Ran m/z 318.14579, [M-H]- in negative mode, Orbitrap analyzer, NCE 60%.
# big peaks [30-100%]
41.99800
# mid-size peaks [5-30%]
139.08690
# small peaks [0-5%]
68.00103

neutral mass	319.1532
candidate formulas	C16H21N3O4 (-0.4 ppm), C11H24F3N3O2S (-3.3 ppm), C11H21F4N3O3 (+3.6 ppm), C13H22FN3O5 (-4.0 ppm); 16 CHNOPSFCl formulas within 5 ppm
formula	C16H21N3O4
precursor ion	C16H20N3O4-
fragments	41.99800 CNO-
smiles	C(CC)(CC)C(=O)Nc1nonc1-c1ccc(OC)c(OC)c1
